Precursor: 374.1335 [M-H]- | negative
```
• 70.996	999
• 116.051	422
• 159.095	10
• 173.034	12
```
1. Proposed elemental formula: C22H21N3OS
2. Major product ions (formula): 116.051 C8H6N-
3. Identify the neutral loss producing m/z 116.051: C14H14N2OS
4. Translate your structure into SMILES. c1ccc(Cc2nc(C)c(C(=O)NCCc3c[nH]c4ccccc34)s2)cc1
5. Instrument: Bruker timsTOF Pro 2
6. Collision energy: 60 eV
7. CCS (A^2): 194.1
